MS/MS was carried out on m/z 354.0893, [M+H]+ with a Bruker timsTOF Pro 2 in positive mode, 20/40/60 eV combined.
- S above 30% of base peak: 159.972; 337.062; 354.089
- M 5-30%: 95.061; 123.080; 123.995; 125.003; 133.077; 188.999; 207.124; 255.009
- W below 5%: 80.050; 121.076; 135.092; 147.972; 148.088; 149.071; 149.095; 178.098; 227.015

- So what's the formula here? C15H17Cl2N5O
- Formula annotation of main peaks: 337.062 C15H15Cl2N4O+, 188.999 C7H7Cl2N2+, 159.972 C6H4Cl2N+, 123.995 C6H3ClN+, 95.061 C5H7N2+
- Molecular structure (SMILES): Cn1cc(C2CN(Cc3ncc(Cl)cc3Cl)CC2C(N)=O)cn1
- What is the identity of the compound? (3R,4S)-1-[(3,5-dichloropyridin-2-yl)methyl]-4-(1-methyl-1H-pyrazol-4-yl)pyrrolidine-3-carboxamide
